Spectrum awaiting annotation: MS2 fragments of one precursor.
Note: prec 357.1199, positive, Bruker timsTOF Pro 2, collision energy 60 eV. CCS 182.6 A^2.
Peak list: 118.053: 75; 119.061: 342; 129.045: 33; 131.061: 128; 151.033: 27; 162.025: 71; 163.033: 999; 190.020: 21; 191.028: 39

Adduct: [M+H]+
Formula: C15H18F2N4O2S
Rdbe: 8
Name: 2-(2-{2-[(difluoromethyl)sulfanyl]-1H-1,3-benzodiazol-1-yl}acetamido)-N-ethylpropanamide
Smiles: CCNC(=O)C(C)NC(=O)Cn1c(SC(F)F)nc2ccccc21
